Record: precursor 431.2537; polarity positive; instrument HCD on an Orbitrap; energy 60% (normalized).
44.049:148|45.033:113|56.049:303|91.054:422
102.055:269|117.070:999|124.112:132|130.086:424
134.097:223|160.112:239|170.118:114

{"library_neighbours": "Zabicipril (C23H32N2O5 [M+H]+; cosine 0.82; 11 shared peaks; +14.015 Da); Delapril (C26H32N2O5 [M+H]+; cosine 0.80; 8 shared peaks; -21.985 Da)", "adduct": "[M+H]+", "formula": "C24H34N2O5", "fragments": "160.112 C11H14N+, 134.097 C9H12N+, 130.086 C6H12NO2+, 117.070 C9H9+, 102.055 C4H8NO2+, 91.054 C7H7+, 56.049 C3H6N+, 44.049 C2H6N+", "diagnostic_ions": "91.054 = benzyl/tropylium", "class": "Amino acids, peptides, and analogues", "groups": "carboxylic acid; ester; amide; secondary amine; benzene ring; pyrrolidine", "smiles": "CCOC(=O)C(CCc1ccccc1)NC(C)C(=O)N1C(C(=O)O)CC2CCCCC21", "name": "trandolapril"}
